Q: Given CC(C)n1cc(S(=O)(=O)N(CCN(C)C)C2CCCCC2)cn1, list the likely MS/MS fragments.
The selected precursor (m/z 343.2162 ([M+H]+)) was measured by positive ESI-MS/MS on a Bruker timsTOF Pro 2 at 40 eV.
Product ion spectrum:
<peaks>
72.081, 231 [C4H10N+]
83.086, 26 [C6H11+]
111.093, 28 [C6H11N2+]
112.112, 28 [C7H14N+]
130.992, 338 [C3H3N2O2S+]
151.054, 354
173.039, 1000
216.081, 381
219.092, 23
261.139, 171 [C10H21N4O2S+]
298.159, 32 [C14H24N3O2S+]
</peaks>
Ion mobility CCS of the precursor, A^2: 183.2
